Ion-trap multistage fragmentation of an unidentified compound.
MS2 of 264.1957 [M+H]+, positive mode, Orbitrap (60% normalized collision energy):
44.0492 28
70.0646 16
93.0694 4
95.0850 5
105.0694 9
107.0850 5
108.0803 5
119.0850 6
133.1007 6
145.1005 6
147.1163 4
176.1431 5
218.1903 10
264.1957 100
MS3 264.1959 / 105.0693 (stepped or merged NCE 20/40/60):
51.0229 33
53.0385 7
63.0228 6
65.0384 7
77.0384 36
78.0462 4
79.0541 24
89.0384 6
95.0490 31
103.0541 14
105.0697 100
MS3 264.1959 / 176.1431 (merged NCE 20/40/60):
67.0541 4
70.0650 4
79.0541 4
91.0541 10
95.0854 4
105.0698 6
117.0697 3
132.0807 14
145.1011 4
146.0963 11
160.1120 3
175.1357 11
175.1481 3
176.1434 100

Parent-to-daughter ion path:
C16H26NO2+, minus C8H17NO2 gives C8H9+
C16H26NO2+, minus C4H8O2 gives C12H18N+
formula: C16H25NO2
class: Indoles and derivatives
name: Dendrobine
smiles: CC(C)C1C2OC(=O)C1C1CCC3CN(C)C2C31C
